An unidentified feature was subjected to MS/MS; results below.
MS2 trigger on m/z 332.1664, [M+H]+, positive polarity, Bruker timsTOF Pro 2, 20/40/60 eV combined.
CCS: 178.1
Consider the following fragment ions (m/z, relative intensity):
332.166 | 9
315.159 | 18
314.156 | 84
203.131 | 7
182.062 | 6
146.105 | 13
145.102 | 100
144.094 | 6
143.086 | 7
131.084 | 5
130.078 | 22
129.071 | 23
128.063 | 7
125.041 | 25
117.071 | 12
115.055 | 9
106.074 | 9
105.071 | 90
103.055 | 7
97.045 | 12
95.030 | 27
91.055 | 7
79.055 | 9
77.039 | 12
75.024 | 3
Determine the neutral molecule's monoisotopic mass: 331.1584. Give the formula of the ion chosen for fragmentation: C19H23FNO3+. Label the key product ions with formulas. 314.156 C19H21FNO2+, 125.041 C7H6FO+, 95.030 C6H4F+. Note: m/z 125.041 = C7H6FO+. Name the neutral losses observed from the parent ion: H2O (water) to 314.156. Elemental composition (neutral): C19H22FNO3. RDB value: 9. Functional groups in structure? amide; alcohol; benzene ring; aryl fluoride. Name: 2-(4-fluorophenoxy)-N-{3-hydroxy-2-[(4-methylphenyl)methyl]propyl}acetamide. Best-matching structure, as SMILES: Cc1ccc(CC(CO)CNC(=O)COc2ccc(F)cc2)cc1.
